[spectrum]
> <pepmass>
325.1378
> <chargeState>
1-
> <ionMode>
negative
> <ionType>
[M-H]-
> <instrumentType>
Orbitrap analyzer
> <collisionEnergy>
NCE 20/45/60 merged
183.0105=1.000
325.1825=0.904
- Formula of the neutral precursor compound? C19H22N2OS
- Rings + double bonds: 10
